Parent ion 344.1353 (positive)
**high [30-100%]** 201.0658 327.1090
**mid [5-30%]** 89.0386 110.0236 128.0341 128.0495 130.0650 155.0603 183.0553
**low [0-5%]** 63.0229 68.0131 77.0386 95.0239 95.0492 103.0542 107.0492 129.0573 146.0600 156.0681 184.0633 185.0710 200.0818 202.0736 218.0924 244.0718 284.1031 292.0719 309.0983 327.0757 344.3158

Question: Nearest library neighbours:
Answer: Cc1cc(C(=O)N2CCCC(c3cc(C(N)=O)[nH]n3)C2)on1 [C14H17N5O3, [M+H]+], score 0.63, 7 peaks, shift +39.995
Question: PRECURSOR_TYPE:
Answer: [M+NH4]+
Question: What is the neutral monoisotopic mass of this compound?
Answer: 326.1015
Question: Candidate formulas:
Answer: C16H14N4O4 (-0.1 ppm), C12H19FO9 (+0.5 ppm), C9H16F6N4S (+4.6 ppm); 34 CHNOPSFCl formulas within 5 ppm
Question: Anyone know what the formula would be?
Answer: C16H14N4O4
Question: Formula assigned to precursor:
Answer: C16H18N5O4+
Question: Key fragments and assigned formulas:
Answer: 327.1090 C16H15N4O4+, 201.0658 C11H9N2O2+, 155.0603 C10H7N2+
Question: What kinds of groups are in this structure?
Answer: carboxylic acid; amide; benzene ring; pyrazole
Question: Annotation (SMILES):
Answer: Cc1ocnc1C(=O)NCc1cccc(-n2ccc(C(=O)O)n2)c1
Question: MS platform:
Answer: Orbitrap ID-X, MSn scans merged into one pseudo-MS2
Question: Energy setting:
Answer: merged NCE 15/20/40/60
